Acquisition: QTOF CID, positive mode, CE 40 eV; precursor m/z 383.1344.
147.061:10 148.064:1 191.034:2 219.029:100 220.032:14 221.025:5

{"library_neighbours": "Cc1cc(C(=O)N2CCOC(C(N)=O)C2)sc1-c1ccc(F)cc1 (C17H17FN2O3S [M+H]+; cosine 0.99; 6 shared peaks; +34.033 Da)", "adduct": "[M+H]+", "formula": "C20H19FN4OS", "smiles": "Cc1cc(C(=O)N2CCN(c3ncccn3)CC2)sc1-c1ccc(F)cc1", "name": "2-{4-[5-(4-fluorophenyl)-4-methylthiophene-2-carbonyl]piperazin-1-yl}pyrimidine"}
